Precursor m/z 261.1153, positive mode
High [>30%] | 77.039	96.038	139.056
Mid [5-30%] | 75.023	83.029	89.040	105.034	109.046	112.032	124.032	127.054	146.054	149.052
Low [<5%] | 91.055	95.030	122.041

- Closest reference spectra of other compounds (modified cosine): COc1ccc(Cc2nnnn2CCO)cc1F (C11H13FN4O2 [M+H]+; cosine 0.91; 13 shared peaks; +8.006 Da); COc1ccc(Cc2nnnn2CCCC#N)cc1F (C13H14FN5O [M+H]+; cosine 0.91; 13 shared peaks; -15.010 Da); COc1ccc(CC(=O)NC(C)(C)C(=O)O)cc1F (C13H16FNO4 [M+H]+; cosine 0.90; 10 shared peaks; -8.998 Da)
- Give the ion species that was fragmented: [M+H]+
- Monoisotopic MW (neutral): 260.1073
- Anyone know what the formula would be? C13H13FN4O
- Enter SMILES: CC#CCn1nnnc1Cc1ccc(OC)c(F)c1
- MS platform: Bruker timsTOF Pro 2
- Which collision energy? 60 eV
